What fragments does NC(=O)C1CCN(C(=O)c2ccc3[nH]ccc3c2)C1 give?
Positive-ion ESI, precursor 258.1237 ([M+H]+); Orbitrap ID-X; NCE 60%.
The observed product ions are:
134.0598 (999), 144.0442 (954, C9H6NO+), 144.0554 (695), 116.0493 (223, C8H6N+), 89.0383 (68)
